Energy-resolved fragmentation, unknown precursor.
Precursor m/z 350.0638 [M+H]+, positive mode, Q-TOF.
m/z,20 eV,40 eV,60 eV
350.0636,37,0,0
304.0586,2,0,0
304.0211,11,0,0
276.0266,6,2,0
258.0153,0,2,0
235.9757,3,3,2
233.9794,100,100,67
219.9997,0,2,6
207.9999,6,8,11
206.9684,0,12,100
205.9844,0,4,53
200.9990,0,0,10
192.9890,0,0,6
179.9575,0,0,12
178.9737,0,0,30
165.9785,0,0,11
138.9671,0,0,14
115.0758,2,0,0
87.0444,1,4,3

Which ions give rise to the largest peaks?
304.0211 C13H10N3O2S2+; 233.9794 C9H4N3OS2+; 207.9999 C8H6N3S2+; 205.9844 C8H4N3S2+
Which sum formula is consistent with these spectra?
C15H15N3O3S2
Structure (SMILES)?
CCOC1(C(=O)Nc2nc3ccc4scnc4c3s2)CCOC1
